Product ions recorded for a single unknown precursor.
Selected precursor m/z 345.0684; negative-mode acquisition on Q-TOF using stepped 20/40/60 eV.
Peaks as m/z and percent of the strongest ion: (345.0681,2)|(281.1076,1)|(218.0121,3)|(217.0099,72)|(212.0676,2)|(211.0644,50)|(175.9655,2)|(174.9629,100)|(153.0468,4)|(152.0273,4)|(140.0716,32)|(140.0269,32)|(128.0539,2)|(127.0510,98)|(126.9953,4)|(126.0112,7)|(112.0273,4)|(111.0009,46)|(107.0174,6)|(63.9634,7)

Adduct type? [M-H]-. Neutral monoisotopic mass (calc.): 346.0754. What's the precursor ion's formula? C14H18ClN2O4S-. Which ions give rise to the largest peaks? 217.0099 C9H10ClO2S-, 174.9629 C6H4ClO2S-, 140.0716 C7H10NO2-, 127.0510 C5H7N2O2-, 112.0273 C4H4N2O2-, 111.0009 C6H4Cl-, 107.0174 C3H7O2S-, 63.9634 O2S-. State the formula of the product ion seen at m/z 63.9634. O2S-. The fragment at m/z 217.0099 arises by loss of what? C5H8N2O2. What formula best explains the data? C14H19ClN2O4S. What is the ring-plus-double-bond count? 6. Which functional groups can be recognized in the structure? amide; sulfone; benzene ring; aryl chloride. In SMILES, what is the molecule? CNC(=O)C(C)NC(=O)C(C)(C)S(=O)(=O)c1ccc(Cl)cc1.
